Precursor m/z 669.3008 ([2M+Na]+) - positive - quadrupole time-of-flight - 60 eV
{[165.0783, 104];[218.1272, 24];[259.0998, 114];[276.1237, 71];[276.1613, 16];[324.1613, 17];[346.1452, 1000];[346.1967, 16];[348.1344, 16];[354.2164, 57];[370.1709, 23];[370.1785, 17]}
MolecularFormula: C17H25NO3S. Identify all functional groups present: amide, alcohol, pyrrolidine, thiophene. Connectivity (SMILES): CCC1CC(C(=O)N2CC(CO)C(c3ccsc3)C2)CCO1.
